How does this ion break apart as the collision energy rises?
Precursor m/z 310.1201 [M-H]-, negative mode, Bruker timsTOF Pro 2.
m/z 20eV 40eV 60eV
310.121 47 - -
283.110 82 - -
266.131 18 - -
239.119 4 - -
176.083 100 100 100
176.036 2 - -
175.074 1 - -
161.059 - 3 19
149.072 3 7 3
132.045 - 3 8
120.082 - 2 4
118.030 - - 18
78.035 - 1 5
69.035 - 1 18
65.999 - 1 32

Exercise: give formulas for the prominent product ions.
283.110 C16H15N2O3-, 266.131 C16H16N3O-, 176.083 C9H10N3O-
Which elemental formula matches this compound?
C17H17N3O3
Identify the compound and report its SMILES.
CCc1nn(Cc2cccc(C(=O)O)c2)c(=O)c(C#N)c1CC
Compound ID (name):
3-[(5-cyano-3,4-diethyl-6-oxo-1,6-dihydropyridazin-1-yl)methyl]benzoic acid
